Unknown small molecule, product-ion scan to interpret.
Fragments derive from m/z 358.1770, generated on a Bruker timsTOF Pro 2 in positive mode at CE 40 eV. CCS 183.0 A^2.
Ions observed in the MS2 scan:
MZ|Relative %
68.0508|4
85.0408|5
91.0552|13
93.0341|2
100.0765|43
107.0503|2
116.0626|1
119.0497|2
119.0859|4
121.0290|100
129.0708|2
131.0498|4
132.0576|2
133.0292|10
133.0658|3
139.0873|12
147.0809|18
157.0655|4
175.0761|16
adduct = [M+H]+
formula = C19H23N3O4
smiles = COC1CC(c2nnc(C)o2)N(C(=O)c2ccccc2OC2CCC2)C1
